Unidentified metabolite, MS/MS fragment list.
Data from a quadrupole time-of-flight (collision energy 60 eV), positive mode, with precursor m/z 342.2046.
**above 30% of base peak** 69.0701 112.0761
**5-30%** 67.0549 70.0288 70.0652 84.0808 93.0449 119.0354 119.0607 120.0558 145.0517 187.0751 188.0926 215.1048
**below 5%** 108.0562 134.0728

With [M+H]+ as the ion type, we get M = 342.2046 - 1.0073 = 341.1973.
Exam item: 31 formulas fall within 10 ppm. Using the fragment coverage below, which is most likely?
C14H24FN7O2 -0.7 ppm, 96%
C15H28N5O2P -2.2 ppm, 96%
C17H23N7O +2.7 ppm, 100%
C16H27N3O5 +6.6 ppm, 94%
C14H27N7OS -7.2 ppm, 93%
Fragment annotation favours C17H23N7O, with a +2.7 ppm error and RDBE of 10.
Formulas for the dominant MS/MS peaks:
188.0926 C9H10N5+, loss of C8H14N2O
145.0517 C7H5N4+, loss of C10H19N3O
112.0761 C6H10NO+, loss of C11H14N6
93.0449 C5H5N2+, loss of C12H19N5O
84.0808 C5H10N+, loss of C12H14N6O; tetrahydropyridinium (piperidine type)
70.0652 C4H8N+, loss of C13H16N6O
70.0288 C3H4NO+, loss of C14H20N6
69.0701 C5H9+, loss of C12H15N7O
67.0549 C5H7+, loss of C12H17N7O
Identified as O=C(N1CCCCC1)N1CCN(c2cncc(-n3cccn3)n2)CC1 (molecular formula C17H23N7O).
